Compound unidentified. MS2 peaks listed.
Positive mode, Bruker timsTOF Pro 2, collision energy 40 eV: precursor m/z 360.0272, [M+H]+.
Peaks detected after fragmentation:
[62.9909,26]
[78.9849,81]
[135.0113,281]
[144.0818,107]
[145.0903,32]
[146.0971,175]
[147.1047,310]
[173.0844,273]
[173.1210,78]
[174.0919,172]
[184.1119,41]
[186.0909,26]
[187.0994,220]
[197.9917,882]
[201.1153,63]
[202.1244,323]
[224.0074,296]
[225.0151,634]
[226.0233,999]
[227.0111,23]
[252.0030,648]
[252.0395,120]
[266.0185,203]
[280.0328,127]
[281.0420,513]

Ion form [M+H]+; neutral M computed as 360.0272 - 1.0073 = 359.0199.
Elemental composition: C14H18BrNO3S, +2.4 ppm, RDBE 6.
Given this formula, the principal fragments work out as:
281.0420 C13H16BrNO+, loss of CH3O2S
252.0030 C11H11BrNO+, loss of C3H8O2S
226.0233 C10H13BrN+, loss of C4H6O3S
224.0074 C10H11BrN+, loss of C4H8O3S
202.1244 C13H16NO+, loss of CH3BrO2S
197.9917 C8H9BrN+, loss of C6H10O3S
147.1047 C10H13N+, loss of C4H6BrO3S
For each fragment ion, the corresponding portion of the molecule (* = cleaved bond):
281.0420 *C(C)C(=O)N1CCCc2ccc(Br)c(C)c21
252.0030 *C(=O)N1CCCc2ccc(Br)c(C)c21
226.0233 *N1CCCc2ccc(Br)c(C)c21
224.0074 *N1CCCc2ccc(Br)c(C)c21
The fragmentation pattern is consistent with c1(C)c(Br)ccc2c1N(C(=O)C(C)S(C)(=O)=O)CCC2, formula C14H18BrNO3S.
